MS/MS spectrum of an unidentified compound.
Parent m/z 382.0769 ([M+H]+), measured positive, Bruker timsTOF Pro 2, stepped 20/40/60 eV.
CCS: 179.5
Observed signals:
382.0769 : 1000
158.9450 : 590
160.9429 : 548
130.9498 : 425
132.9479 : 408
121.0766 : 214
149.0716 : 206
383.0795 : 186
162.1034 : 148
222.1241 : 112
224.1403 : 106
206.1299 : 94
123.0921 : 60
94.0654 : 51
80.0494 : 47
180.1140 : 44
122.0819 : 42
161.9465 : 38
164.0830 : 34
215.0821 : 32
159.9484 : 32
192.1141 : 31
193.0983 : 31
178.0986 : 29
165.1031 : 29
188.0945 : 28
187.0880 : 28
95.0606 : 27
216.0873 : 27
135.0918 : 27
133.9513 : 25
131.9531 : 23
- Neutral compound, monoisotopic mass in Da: 381.0688
- Identify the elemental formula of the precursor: C16H21BrN3O3+
- Base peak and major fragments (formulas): 224.1403 C11H18N3O2+, 222.1241 C11H16N3O2+, 206.1299 C11H16N3O+, 162.1034 C9H12N3+, 158.9450 C5H4BrO+, 149.0716 C8H9N2O+, 130.9498 C4H4Br+, 121.0766 C7H9N2+
- Give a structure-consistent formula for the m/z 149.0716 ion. C8H9N2O+
- Which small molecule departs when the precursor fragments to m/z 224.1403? C5H3BrO
- Which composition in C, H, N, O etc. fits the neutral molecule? C16H20BrN3O3
- Unsaturation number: 8
- Functional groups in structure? amide; furan; pyrazole; aryl bromide
- Proposed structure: CC1Cc2c(nn(C)c2C(=O)N(C)Cc2ccc(Br)o2)C(C)O1
